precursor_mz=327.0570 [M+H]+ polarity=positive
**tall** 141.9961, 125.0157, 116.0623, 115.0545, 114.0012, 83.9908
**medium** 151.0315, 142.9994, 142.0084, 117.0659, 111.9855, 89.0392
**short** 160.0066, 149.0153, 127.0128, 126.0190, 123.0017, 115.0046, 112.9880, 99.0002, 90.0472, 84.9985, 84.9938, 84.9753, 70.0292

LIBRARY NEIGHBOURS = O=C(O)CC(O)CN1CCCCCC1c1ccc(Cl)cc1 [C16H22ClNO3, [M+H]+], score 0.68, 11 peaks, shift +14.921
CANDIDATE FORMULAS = C14H15ClN2O3S (+1.6 ppm), C12H11F5N2OS (-4.6 ppm), C9H9F3N4O6 (+7.1 ppm), C10H19N2O4PS2 (-8.2 ppm), C10H11N6O5P (-9.6 ppm); 103 CHNOPSFCl formulas within 10 ppm
FORMULA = C14H15ClN2O3S
DIAGNOSTIC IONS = 125.0157 = chlorobenzyl
SMILES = OCC(CNC(=O)c1csc(CO)n1)c1ccc(Cl)cc1
INSTRUMENT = Bruker timsTOF Pro 2
COLLISION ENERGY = 60 eV
CCS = 177.0
